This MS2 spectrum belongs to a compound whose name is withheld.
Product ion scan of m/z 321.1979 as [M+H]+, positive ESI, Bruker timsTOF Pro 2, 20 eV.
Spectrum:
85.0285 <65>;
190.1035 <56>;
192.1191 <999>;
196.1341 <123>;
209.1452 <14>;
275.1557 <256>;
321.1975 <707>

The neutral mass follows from [M+H]+ as 321.1979 - 1.0073 = 320.1906 Da.
formula_candidates=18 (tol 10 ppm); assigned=C18H25FN2O2; error=+1.9 ppm; rdbe=7
Peak-by-peak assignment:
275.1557 C16H20FN2O+, loss of ethanol (C2H6O)
196.1341 C11H18NO2+, loss of C7H8FN
192.1191 C12H15FN+, loss of C6H11NO2
190.1035 C12H13FN+, loss of C6H13NO2
85.0285 C4H5O2+, loss of C14H21FN2
Give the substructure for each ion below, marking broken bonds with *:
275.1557 *C1CC1C(=O)NC1CCCN(c2ccc(F)cc2C)C1
196.1341 *CCCC(C*)NC(=O)C1CC1OCC
192.1191 *C1CCCN(c2ccc(F)cc2C)C1
190.1035 *C1CCCN(c2ccc(F)cc2C)C1
Structure: CCOC1CC1C(=O)NC1CCCN(c2ccc(F)cc2C)C1 (C18H25FN2O2).
